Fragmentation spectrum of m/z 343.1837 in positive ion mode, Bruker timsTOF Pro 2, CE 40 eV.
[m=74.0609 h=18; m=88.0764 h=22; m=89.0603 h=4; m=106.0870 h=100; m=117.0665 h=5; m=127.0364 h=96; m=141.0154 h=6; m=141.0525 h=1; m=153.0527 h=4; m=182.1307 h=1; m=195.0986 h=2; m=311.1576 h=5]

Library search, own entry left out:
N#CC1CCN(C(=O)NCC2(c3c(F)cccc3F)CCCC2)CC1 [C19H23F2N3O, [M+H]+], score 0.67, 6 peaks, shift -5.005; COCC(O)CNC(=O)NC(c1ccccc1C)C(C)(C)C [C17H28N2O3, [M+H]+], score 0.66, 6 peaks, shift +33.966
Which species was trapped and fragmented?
[M+H]+
Possible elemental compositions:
C17H24F2N2O3 (+2.7 ppm), C12H25ClF2N6O (+5.2 ppm), C19H31ClOS (-5.8 ppm); 45 CHNOPSFCl formulas within 10 ppm
Formula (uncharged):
C17H24F2N2O3
Annotate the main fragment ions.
127.0364 C7H5F2+; 106.0870 C4H12NO2+; 88.0764 C4H10NO+
Q: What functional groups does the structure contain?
alcohol, methoxy, urea, benzene ring, aryl fluoride
Putative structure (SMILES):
COCC(O)CNC(=O)NCC1(c2ccc(F)cc2F)CCCC1
Name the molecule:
1-{[1-(2,4-difluorophenyl)cyclopentyl]methyl}-3-[(2R)-2-hydroxy-3-methoxypropyl]urea
